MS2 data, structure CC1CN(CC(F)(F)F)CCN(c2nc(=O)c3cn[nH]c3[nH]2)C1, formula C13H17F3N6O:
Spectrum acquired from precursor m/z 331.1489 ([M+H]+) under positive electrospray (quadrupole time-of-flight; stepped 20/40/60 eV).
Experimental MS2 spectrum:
small peaks: 192.0882 [C8H10N5O+], 190.0731 [C8H8N5O+], 189.0778 [C9H9N4O+], 176.0575 [C7H6N5O+], 152.0667 [C6H9F3N+], 134.0366, 110.0215 [C3H3F3N+]
mid-size peaks: 232.1196 [C11H14N5O+], 206.1041 [C9H12N5O+], 178.0727 [C7H8N5O+], 164.0573 [C6H6N5O+], 161.0462 [C7H5N4O+], 140.0687 [C5H9F3N+], 136.0411, 122.0354, 112.0372 [C3H5F3N+], 92.0310 [C3H4F2N+]
big peaks: 331.1493 [C13H18F3N6O+], 135.0306 [C5H3N4O+]
